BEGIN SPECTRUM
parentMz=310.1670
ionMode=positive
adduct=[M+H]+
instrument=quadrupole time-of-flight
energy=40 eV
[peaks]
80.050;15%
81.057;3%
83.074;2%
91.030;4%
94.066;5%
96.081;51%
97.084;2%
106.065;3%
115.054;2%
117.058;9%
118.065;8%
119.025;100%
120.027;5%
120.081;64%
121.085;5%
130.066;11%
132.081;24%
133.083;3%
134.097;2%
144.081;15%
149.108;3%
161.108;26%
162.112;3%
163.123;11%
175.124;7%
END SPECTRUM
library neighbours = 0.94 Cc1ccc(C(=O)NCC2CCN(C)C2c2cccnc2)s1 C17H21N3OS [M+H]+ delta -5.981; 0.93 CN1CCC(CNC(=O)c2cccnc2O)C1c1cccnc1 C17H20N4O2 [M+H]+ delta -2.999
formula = C17H19N5O
groups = amide, tertiary amine, nitrile, pyridine, pyrrolidine
name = 5-cyano-N-{[(2R,3S)-1-methyl-2-(pyridin-3-yl)pyrrolidin-3-yl]methyl}-1H-pyrrole-3-carboxamide
smiles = CN1CCC(CNC(=O)c2c[nH]c(C#N)c2)C1c1cccnc1
